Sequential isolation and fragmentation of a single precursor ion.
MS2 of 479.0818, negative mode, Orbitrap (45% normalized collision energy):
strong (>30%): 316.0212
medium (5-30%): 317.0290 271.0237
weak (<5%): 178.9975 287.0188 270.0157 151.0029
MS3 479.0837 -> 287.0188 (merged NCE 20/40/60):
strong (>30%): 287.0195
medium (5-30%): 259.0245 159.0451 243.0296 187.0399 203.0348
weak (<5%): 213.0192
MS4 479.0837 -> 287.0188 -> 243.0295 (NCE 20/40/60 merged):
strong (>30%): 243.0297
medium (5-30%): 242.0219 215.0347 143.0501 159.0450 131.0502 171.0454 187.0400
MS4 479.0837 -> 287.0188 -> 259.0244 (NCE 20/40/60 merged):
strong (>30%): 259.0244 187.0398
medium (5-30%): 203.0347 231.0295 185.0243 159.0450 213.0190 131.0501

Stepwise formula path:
C21H19O13- -(C7H12O6)-> C14H7O7- -(CO2)-> C13H7O5-
C21H19O13- -(C7H12O6)-> C14H7O7- -(CO)-> C13H7O6-
- In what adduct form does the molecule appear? [M-H]-
- Top-ranked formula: C21H20O13
- Where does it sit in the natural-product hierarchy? Shikimates and Phenylpropanoids / Flavonoids / Flavonols
- Proper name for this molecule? myricetin-3-O-hexoside
- SMILES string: O=c1c(OC2OC(CO)C(O)C(O)C2O)c(-c2cc(O)c(O)c(O)c2)oc2cc(O)cc(O)c12
- Name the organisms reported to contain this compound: Betula pubescens, Betula pendula, among others
